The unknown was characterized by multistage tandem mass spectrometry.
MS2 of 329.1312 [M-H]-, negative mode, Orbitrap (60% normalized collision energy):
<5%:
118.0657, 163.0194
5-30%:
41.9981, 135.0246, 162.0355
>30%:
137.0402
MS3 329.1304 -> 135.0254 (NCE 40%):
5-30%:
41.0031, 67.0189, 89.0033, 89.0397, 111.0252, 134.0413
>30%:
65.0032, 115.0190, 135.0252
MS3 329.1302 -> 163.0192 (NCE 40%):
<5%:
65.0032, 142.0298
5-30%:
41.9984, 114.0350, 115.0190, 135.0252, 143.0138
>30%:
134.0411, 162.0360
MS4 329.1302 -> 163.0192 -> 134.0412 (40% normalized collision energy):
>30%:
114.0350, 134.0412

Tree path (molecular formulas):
C18H18FN2O3- -(C10H14N2O2)-> C8H4FO-
1. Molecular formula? C18H19FN2O3
2. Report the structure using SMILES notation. O=C(NCC(CO)Cc1cccnc1)C1Cc2cc(F)ccc2O1
